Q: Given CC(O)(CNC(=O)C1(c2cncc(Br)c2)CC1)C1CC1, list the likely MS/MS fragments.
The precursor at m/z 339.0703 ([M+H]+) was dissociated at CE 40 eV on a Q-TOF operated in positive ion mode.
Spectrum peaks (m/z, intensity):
m=79.055 i=4 C6H7+, m=81.070 i=9 C6H9+, m=89.039 i=3, m=90.047 i=3, m=116.050 i=16 C8H6N+, m=117.058 i=100 C8H7N+, m=146.036 i=8, m=181.960 i=3 C7H5BrN+, m=195.976 i=53 C8H7BrN+, m=203.056 i=3, m=223.971 i=16 C9H7BrNO+
CCS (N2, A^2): 178.5
